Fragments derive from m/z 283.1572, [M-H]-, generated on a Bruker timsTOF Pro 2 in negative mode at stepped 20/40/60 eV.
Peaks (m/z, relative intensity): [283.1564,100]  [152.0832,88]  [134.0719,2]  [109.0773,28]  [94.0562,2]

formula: C16H20N4O
smiles: CC(C)c1nc(C(=O)NC2Cc3ccccc3C2N)c[nH]1
